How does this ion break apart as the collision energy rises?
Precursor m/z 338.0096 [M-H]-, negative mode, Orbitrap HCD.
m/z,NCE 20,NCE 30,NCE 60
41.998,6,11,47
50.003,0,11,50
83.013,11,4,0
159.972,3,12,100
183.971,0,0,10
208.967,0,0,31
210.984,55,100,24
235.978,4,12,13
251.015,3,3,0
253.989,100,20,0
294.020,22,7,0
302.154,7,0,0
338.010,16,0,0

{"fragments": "294.020 C13H10Cl2N3O-, 253.989 C10H6Cl2N3O-, 235.978 C10H4Cl2N3-, 210.984 C9H5Cl2N2-, 208.967 C9H3Cl2N2-, 83.013 C4H3O2-, 50.003 C3N-, 41.998 CNO-", "formula": "C14H11Cl2N3O3", "smiles": "O=C1CC(NC(=O)c2cn(-c3ccc(Cl)c(Cl)c3)cn2)CO1"}
